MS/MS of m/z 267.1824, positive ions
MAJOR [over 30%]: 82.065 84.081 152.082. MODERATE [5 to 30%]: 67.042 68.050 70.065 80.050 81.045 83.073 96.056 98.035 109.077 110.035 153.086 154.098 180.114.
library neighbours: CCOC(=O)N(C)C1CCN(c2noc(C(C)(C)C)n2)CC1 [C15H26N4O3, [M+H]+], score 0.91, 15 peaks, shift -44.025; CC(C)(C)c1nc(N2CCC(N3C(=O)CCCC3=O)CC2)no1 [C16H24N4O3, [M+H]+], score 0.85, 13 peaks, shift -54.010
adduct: [M+H]+
neutral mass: 266.1743
formula: C13H22N4O2
fragments: 152.082 C7H10N3O+, 84.081 C5H10N+, 82.065 C5H8N+
groups: amide; piperidine
smiles: C(C)(C)(C)c1nc(N2CCCC(NC(C)=O)C2)no1
instrument: Bruker timsTOF Pro 2
collision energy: 60 eV
ccs: 162.1
